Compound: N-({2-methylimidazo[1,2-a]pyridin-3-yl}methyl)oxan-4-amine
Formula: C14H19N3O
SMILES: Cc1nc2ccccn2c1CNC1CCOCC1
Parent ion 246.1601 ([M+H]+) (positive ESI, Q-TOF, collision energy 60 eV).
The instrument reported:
133.0765 100 C8H9N2+
78.0344 60
118.0530 40 C7H6N2+
132.0685 19 C8H8N2+
145.0766 19 C9H9N2+
131.0609 14 C8H7N2+
CCS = 159.9
